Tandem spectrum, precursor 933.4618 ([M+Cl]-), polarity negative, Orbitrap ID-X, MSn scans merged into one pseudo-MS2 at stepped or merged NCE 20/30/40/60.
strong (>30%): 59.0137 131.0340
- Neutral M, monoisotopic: 898.4926
- Composition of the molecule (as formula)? C46H74O17
- Peak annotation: 59.0137 C2H3O2-
- What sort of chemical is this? Lipids and lipid-like molecules / Prenol lipids
- Which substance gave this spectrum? Bacopasaponin C
- Identify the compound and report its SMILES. CC(C)=CC1COC23CC4(CO2)C(CCC2C5(C)CCC(OC6OCC(O)C(OC7OC(CO)C(O)C(O)C7O)C6OC6OC(CO)C(O)C6O)C(C)(C)C5CCC24C)C3C1(C)O
- Source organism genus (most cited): Bacopa
